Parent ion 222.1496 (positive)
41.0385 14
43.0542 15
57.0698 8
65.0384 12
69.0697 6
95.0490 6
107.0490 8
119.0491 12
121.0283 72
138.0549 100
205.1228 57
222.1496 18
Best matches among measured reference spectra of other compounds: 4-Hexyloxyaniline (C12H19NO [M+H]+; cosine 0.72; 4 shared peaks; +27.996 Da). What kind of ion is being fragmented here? [M+H]+. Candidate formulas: C6H19N7S (+0.3 ppm), C10H20FNO3 (-1.8 ppm), C13H19NO2 (+3.4 ppm). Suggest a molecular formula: C13H19NO2. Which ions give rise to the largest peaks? 205.1228 C13H17O2+; 138.0549 C7H8NO2+; 121.0283 C7H5O2+. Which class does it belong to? Benzenoids > Phenol ethers. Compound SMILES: CCCCCCOc1ccccc1C(N)=O. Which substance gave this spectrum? exalamide. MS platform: Orbitrap ID-X. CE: merged NCE 15/20/60.
